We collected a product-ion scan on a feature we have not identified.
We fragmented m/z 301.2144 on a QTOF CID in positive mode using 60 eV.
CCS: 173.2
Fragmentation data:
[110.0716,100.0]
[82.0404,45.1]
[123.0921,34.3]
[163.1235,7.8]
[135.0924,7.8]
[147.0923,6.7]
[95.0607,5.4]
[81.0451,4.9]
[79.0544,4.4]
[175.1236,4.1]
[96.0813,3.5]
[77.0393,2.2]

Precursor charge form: [M+H]+
Any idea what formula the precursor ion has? C16H25N6+
Which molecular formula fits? C16H24N6
Tentative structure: CCn1cc(CN2CCCC2c2nc3c([nH]2)CCCC3)nn1
